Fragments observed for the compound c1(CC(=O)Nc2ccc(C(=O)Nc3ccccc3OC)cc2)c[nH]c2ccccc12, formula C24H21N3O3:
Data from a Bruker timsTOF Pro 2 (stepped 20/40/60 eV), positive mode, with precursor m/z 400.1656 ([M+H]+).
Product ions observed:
90.0340 23 C6H4N+
92.0496 162 C6H6N+
120.0448 999 C7H6NO+
130.0655 309 C9H8N+
146.0243 168 C8H4NO2+
277.0979 954 C17H13N2O2+
400.1661 132 C24H22N3O3+
